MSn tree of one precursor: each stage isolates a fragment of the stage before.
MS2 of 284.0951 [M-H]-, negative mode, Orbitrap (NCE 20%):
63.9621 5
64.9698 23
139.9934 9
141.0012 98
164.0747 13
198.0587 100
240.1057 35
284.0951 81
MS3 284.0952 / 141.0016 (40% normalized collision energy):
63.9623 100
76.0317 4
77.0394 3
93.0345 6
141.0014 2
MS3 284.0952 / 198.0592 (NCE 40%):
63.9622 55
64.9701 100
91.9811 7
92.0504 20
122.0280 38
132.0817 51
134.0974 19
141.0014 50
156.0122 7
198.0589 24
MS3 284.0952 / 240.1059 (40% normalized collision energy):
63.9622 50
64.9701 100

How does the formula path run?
C13H18NO4S-, minus C7H13NO2 gives C6H5O2S-
C13H18NO4S-, minus C4H6O2 gives C9H12NO2S-
C13H18NO4S-, minus CO2 gives C12H18NO2S-
Question: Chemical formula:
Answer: C13H19NO4S
Question: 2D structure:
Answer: CCCN(CCC)S(=O)(=O)c1ccc(C(=O)O)cc1
Question: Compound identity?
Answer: probenecid
